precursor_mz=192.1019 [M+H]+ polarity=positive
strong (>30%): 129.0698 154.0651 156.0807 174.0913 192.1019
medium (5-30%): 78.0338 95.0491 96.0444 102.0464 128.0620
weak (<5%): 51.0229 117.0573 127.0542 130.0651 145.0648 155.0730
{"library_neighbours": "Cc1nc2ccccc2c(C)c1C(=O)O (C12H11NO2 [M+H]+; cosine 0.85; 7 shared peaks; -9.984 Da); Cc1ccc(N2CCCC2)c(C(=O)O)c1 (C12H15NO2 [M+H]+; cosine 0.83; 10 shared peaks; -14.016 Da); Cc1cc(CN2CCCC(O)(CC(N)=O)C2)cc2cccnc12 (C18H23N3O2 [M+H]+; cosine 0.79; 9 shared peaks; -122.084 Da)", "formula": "C11H13NO2", "fragments": "174.0913 C11H12NO+, 156.0807 C11H10N+, 155.0730 C11H9N+, 145.0648 C10H9O+, 129.0698 C10H9+, 128.0620 C10H8+, 102.0464 C8H6+, 95.0491 C6H7O+", "rdbe": "6", "smiles": "O=C(O)c1ccccc1N1CCCC1", "instrument": "Orbitrap ID-X, MSn scans merged into one pseudo-MS2", "collision_energy": "merged NCE 20/30/40/60"}
